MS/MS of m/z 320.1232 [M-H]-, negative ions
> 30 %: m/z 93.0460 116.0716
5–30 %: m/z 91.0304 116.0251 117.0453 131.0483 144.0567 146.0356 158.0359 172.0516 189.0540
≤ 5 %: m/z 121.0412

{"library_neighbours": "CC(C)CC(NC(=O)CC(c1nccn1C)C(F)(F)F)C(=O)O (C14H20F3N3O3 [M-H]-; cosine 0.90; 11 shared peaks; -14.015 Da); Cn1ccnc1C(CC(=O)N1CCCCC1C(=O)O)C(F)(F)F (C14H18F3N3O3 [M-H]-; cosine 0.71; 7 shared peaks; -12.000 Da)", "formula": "C13H18F3N3O3", "fragments": "117.0453 C7H5N2-, 116.0716 C5H10NO2-, 93.0460 C5H5N2-", "smiles": "CCCC(NC(=O)CC(c1nccn1C)C(F)(F)F)C(=O)O", "instrument": "Bruker timsTOF Pro 2", "collision_energy": "60 eV", "ccs": "170.2"}
